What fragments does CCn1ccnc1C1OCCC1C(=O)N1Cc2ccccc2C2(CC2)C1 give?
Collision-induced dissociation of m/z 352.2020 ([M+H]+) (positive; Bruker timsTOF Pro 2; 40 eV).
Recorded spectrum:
strong (>30%): 193.0981 [C10H13N2O2+] 143.0864 [C11H11+]
medium (5-30%): 128.0624 [C10H8+] 125.0724 [C6H9N2O+] 195.1130 [C10H15N2O2+] 186.0916 [C12H12NO+]
weak (<5%): 175.0866 [C10H11N2O+] 97.0407 [C4H5N2O+] 158.0968 [C11H12N+] 149.1076 [C9H13N2+] 165.1019 [C9H13N2O+] 123.0573 [C6H7N2O+]
Collision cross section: 185.1
